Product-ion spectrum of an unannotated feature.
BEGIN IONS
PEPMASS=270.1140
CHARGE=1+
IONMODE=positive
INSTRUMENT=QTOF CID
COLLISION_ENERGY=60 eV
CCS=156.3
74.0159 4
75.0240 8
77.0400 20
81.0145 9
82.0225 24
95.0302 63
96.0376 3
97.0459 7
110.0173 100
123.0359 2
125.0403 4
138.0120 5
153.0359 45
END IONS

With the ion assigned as [M+H]+, the free molecule has mass 270.1140 - 1.0073 = 269.1067.
19 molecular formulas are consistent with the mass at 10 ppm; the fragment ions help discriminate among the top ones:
C13H16FNO4 +1.4 ppm, 99%
C10H17F2NO5 -2.8 ppm, 99%
C11H13F2N5O -7.8 ppm, 83%
Explained-intensity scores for C13H16FNO4 and C10H17F2NO5 are indistinguishable; the molecular formula is C13H16FNO4 (+1.4 ppm, RDBE 6).
Fragment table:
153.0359 C8H6FO2+, loss of C5H11NO2
110.0173 C6H3FO+, loss of C7H14NO3
95.0302 C6H4F+, loss of C7H13NO4
82.0225 C5H3F+, loss of C8H14NO4
81.0145 C5H2F+, loss of C8H15NO4
Substructures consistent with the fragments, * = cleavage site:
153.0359 *C(=O)c1ccc(OC)cc1F
110.0173 *Oc1ccc(*)c(F)c1
95.0302 *c1ccc(*)c(F)c1
Identification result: (2S)-2-[(2-fluoro-4-methoxyphenyl)formamido]-3-methylbutanoic acid (C13H16FNO4) with SMILES COc1ccc(C(=O)NC(C(=O)O)C(C)C)c(F)c1.
